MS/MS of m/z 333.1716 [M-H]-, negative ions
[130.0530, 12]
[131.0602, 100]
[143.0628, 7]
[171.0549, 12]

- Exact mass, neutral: 334.1794
- Formula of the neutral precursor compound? C20H22N4O
- Report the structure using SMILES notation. Cc1cccc(C)c1NCC(=O)Nc1ccccc1-n1nccc1C
- Chemical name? 2-[(2,6-dimethylphenyl)amino]-N-[2-(5-methyl-1H-pyrazol-1-yl)phenyl]acetamide
- MS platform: Bruker timsTOF Pro 2
- Collision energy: 60 eV
- Collision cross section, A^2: 186.9
